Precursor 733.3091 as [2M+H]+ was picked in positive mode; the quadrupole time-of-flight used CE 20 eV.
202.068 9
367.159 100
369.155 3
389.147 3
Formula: C20H22N4OS
Fragments: 367.159 C20H23N4OS+; 202.068 C12H12NS+
Smiles: C#CCCC1(CCC(=O)NC(C)c2ccc(-c3csc(C)n3)cc2)N=N1
